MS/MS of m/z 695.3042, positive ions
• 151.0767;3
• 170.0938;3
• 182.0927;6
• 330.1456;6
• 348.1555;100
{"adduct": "[2M+H]+", "neutral_mass": "347.1481", "formula": "C17H21N3O5", "fragments": "348.1555 C17H22N3O5+, 330.1456 C17H20N3O4+, 182.0927 C8H12N3O2+, 151.0767 C9H11O2+", "groups": "amide; methoxy; benzene ring; pyrazole", "smiles": "COc1cc(C)ccc1OCC(=O)NC1COCC1Oc1cn[nH]c1", "instrument": "Bruker timsTOF Pro 2", "collision_energy": "40 eV", "ccs": "251.0"}
